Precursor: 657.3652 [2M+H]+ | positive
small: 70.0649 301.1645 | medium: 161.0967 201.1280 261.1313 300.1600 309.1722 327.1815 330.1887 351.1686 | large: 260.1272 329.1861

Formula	C19H24N2O3
Fragments	329.1861 C19H25N2O3+; 300.1600 C18H22NO3+; 260.1272 C15H18NO3+; 161.0967 C11H13O+
Smiles	COc1cccc(C2CCCN2C(=O)C2CC(=O)N(C3CC3)C2)c1
Instrument	Bruker timsTOF Pro 2
Collision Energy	40 eV
Ccs	251.7
